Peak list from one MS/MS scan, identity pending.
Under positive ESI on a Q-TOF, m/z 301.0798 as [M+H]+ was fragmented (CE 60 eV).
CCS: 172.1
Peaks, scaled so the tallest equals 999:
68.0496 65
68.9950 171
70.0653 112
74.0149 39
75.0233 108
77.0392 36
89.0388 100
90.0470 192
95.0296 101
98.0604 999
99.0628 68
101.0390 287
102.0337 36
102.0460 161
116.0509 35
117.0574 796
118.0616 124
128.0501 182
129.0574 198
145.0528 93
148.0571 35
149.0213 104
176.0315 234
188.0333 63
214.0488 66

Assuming [M+H]+, subtracting the adduct gives 301.0798 - 1.0073 = 300.0725 Da for the neutral.
My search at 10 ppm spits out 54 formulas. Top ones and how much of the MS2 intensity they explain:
C13H11F3N2O3 +1.2 ppm, 97%
C11H8N8O3 +2.0 ppm, 92%
C7H12F3N6O2P +4.6 ppm, 98%
C11H8F4N6 -7.1 ppm, 93%
Tied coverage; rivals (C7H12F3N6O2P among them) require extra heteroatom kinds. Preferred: C13H11F3N2O3, +1.2 ppm, RDBE 8.
My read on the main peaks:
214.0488 C12H8NO3+, loss of CH4F3N
176.0315 C7H5F3NO+, loss of C6H7NO2
98.0604 C5H8NO+, loss of C8H4F3NO2
75.0233 C6H3+, loss of C7H9F3N2O3
70.0653 C4H8N+, loss of C9H4F3NO3
68.9950 CF3+, loss of C12H12N2O3
68.0496 C4H6N+, loss of C9H6F3NO3
Likely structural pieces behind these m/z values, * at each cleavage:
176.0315 *Nc1ccc(OC(F)(F)F)cc1
98.0604 *c1oc(C)nc1C
75.0233 *c1ccc(*)cc1
68.9950 *C(F)(F)F
Confirmed: Cc1nc(C)c(C(=O)Nc2ccc(OC(F)(F)F)cc2)o1 (C13H11F3N2O3).
